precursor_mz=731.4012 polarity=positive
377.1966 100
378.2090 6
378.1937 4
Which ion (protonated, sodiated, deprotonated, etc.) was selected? [2M+Na]+
Formula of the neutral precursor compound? C20H26N4O2
Instrument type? Bruker timsTOF Pro 2
Collision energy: 60 eV
Collision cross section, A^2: 284.4
